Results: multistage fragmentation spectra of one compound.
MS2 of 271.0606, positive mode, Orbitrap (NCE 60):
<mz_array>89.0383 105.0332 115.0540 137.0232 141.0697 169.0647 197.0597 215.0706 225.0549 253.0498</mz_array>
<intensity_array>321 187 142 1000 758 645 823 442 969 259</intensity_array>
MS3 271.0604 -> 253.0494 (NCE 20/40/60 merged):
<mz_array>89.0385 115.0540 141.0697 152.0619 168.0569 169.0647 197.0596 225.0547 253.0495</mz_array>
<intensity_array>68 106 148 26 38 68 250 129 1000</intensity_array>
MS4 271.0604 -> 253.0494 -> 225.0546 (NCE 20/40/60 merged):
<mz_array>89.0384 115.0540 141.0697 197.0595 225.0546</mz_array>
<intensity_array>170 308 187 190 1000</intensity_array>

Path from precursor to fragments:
C15H11O5+ -(H2O)-> C15H9O4+ -(CO)-> C14H9O3+
adduct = [M+H]+
formula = C15H10O5
np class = Shikimates and Phenylpropanoids; Isoflavonoids; Isoflavones
smiles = c1cc2c(=O)c(-c3ccc(O)c(O)c3)coc2cc1O
name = 3',4',7-Trihydroxyisoflavone
